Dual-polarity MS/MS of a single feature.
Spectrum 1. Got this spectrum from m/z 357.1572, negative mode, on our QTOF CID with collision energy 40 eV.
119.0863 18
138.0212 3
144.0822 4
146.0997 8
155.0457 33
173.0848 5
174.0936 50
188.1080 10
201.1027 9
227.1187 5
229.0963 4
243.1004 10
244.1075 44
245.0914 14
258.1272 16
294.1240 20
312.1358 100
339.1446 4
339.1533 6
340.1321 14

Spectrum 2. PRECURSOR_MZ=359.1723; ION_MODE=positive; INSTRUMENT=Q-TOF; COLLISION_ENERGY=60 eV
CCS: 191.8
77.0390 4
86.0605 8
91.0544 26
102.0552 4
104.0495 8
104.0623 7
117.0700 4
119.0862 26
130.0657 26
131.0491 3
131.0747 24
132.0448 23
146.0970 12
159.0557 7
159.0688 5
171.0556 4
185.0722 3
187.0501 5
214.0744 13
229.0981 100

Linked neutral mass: 358.1645 from 357.1572 as [M-H]-; 358.1650 from 359.1723 as [M+H]+
formula	C18H22N4O4
fragments	from the [M+H]+ precursor, 229.0981 C13H13N2O2+, 214.0744 C12H10N2O2+, 119.0862 C9H11+, 91.0544 C7H7+, 86.0605 C4H8NO+
smiles	c1(C(C)C)cccc(-n2cc(O)c(C(=O)N3CCC(O)(C(N)=O)C3)n2)c1
